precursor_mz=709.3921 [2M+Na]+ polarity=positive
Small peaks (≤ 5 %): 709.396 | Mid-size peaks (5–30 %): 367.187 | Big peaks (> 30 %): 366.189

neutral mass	343.2008
formula	C18H25N5O2
instrument	Bruker timsTOF Pro 2
collision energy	20 eV
ccs	252.0
